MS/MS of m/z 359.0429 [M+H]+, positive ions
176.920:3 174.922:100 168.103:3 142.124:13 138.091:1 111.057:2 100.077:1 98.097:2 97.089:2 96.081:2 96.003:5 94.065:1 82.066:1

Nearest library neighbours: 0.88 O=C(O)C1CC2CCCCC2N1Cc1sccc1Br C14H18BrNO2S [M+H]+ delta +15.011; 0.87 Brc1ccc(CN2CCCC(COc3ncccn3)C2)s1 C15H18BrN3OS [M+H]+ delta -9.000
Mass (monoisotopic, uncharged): 358.0351
Which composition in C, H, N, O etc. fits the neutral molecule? C14H19BrN2O2S
Does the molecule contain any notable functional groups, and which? urea; morpholine; thiophene; aryl bromide
Putative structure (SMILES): Brc1ccc(CNC(=O)N2CCOC(C)(C3CC3)C2)s1
Instrument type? Bruker timsTOF Pro 2
CE: 40 eV
CCS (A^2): 175.3
